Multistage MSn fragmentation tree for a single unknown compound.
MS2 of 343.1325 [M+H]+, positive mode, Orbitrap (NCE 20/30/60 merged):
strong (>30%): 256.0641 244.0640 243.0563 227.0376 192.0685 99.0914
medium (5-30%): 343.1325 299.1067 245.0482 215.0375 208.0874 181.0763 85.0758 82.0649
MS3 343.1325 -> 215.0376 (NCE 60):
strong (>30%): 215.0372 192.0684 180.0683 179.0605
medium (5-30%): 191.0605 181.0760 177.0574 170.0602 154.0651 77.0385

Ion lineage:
C18H20ClN4O+ -(C6H12N2O)-> C12H8ClN2+
Q: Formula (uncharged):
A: C18H19ClN4O
Q: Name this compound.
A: Clozapine N-oxide
Q: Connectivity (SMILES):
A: C[N+]1([O-])CCN(C2=Nc3cc(Cl)ccc3Nc3ccccc32)CC1
